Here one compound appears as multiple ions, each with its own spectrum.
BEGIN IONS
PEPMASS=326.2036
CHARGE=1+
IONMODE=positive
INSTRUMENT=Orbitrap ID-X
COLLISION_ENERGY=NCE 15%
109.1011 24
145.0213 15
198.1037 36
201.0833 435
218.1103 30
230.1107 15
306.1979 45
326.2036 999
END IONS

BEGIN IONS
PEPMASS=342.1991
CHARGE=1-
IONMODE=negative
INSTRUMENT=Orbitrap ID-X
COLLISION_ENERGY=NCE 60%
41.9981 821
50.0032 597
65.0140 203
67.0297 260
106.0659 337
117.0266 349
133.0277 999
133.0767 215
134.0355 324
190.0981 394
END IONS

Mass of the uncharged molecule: 343.2069 from 326.2036 as [M+H-H2O]+; 343.2064 from 342.1991 as [M-H]-.
What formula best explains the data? C17H27F2N3O2. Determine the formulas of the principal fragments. from the [M-H]- precursor, 190.0981 C10H12N3O-; 133.0767 C8H9N2-; 117.0266 C4H3F2N2-; 106.0659 C7H8N-; 41.9981 CNO-. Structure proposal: CC(C)Cn1ncc(C(=O)NCC2(O)CCCCCC2)c1C(F)F.
